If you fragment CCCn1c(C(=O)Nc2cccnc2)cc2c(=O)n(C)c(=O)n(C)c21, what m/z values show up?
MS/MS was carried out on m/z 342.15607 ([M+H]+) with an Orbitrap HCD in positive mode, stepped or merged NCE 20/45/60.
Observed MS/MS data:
95.06003:65[C5H7N2+] 121.03928:717[C6H5N2O+] 149.03428:36 206.05581:166[C9H8N3O3+] 222.12369:110[C11H16N3O2+] 248.10281:228[C12H14N3O3+] 342.15574:999[C17H20N5O3+]
